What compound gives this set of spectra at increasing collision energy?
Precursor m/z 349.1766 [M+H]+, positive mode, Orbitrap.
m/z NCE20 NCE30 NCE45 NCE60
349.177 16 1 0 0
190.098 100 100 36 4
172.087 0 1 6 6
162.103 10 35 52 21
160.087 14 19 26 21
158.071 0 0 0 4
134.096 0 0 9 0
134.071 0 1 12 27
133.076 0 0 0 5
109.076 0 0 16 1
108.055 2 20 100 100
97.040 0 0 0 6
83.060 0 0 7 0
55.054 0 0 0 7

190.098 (C10H12N3O+) dominates at low energy and 108.055 (C5H6N3+) at high energy.
- Assign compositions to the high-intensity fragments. 190.098 C10H12N3O+; 162.103 C9H12N3+; 160.087 C9H10N3+; 134.071 C7H8N3+; 109.076 C6H9N2+; 108.055 C5H6N3+
- Identify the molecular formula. C19H20N6O
- Connectivity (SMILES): O=C(Nc1ccc(-c2cnc[nH]2)cc1)C1CCN(c2cnccn2)CC1
